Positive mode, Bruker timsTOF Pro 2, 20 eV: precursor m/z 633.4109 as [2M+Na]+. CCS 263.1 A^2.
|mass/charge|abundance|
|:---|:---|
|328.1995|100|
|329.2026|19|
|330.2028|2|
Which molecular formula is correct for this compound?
C17H27N3O2
Ion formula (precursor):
C34H54N6NaO4+
Fragment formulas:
328.1995 C17H27N3NaO2+
